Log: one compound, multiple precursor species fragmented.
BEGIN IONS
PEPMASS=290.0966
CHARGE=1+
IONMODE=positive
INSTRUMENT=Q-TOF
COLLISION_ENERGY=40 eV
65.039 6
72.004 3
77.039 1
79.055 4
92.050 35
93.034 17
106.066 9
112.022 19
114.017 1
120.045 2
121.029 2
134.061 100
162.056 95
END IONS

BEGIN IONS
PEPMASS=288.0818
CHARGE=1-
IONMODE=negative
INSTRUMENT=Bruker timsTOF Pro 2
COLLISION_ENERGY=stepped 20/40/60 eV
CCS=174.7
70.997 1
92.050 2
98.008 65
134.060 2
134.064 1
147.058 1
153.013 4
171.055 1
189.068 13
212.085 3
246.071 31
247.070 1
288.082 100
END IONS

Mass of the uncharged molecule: 289.0893 from 290.0966 as [M+H]+, 289.0891 from 288.0818 as [M-H]-.
- Proposed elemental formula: C14H15N3O2S
- Assign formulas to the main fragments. from the [M+H]+ precursor, 162.056 C9H8NO2+; 134.061 C8H8NO+; 112.022 C5H6NS+; 106.066 C7H8N+; 92.050 C6H6N+
- Enter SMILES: C(C)(=O)Nc1cccc(C(=O)NCc2nc(C)cs2)c1
